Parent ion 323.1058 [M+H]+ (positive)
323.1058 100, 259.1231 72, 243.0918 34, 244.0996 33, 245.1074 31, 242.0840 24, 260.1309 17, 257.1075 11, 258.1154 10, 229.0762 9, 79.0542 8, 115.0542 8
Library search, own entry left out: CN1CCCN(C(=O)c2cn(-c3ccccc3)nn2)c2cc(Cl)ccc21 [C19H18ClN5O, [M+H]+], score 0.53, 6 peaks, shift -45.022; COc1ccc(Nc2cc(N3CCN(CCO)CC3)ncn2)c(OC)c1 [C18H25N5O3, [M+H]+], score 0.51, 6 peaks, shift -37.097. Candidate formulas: C18H15ClN4 (0.0 ppm), C10H21F2O7P (-2.4 ppm), C14H16FN4O2P (-3.0 ppm); 38 CHNOPSFCl formulas within 5 ppm. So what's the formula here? C18H15ClN4. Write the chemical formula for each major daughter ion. 258.1154 C18H14N2+, 257.1075 C18H13N2+, 244.0996 C17H12N2+, 243.0918 C17H11N2+, 242.0840 C17H10N2+, 79.0542 C6H7+. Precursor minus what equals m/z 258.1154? ClH2N2. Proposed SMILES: Cc1cc2c(cc1Cl)Nc1cc(-c3ccccc3)nnc1N2C. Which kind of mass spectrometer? Orbitrap ID-X, MSn scans merged into one pseudo-MS2. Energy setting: merged NCE 20/40/60.
